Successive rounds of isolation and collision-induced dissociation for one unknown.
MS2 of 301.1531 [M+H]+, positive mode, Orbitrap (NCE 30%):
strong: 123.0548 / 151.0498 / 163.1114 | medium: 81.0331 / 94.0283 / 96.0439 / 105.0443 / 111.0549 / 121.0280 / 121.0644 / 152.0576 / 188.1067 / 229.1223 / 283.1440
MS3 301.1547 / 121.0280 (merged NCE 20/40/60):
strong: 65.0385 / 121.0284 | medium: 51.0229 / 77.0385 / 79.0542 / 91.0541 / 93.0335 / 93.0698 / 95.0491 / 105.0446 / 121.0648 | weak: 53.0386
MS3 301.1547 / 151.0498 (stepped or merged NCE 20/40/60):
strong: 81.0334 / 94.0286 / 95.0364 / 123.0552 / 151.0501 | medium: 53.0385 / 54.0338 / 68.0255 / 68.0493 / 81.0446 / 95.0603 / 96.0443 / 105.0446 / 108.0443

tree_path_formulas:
C17H21N2O3+, minus C10H14O gives C7H7N2O2+
Question: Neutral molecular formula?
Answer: C17H20N2O3
Question: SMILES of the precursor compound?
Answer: CCCCc1ccc(OCC(=O)NN=Cc2ccco2)cc1
